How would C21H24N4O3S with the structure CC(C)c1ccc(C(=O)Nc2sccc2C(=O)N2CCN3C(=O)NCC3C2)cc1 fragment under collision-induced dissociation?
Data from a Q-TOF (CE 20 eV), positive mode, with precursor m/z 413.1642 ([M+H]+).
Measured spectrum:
142.0980 / 100% = C6H12N3O+, 147.0810 / 12% = C10H11O+, 272.0744 / 50% = C15H14NO2S+, 274.0727 / 4%, 413.1654 / 3% = C21H25N4O3S+
Ion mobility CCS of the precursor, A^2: 195.5
